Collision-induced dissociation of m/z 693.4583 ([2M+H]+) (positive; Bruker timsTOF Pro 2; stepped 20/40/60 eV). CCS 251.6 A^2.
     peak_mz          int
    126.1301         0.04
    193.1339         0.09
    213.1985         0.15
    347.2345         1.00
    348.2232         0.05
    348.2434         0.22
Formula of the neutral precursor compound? C20H30N2O3. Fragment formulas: 347.2345 C20H31N2O3+; 193.1339 C11H17N2O+. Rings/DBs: 7. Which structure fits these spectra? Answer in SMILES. O=C(Cc1cccc(O)c1)N1CCC(CCCN2CCOCC2)CC1.
